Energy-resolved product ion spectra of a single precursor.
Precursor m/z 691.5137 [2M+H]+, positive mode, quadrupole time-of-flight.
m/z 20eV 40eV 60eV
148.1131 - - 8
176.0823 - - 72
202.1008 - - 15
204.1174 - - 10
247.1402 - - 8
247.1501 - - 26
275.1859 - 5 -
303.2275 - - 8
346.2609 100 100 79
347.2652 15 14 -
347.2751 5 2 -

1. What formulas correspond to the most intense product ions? 346.2609 C19H32N5O+; 176.0823 C9H10N3O+
2. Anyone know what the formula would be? C19H31N5O
3. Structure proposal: CCN1CCN(c2cc(CNC(=O)NC3CCCC3C)ccn2)CC1
